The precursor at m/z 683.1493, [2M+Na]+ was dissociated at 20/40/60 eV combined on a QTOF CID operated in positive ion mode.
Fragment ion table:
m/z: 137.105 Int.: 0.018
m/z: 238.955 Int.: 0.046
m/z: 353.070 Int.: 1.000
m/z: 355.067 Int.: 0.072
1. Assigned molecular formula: C14H19ClN2O3S
2. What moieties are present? amide, sulfone, secondary amine, benzene ring, pyrrolidine, aryl chloride
3. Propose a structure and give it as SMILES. CNCC1CCN(C(=O)CS(=O)(=O)c2ccc(Cl)cc2)C1
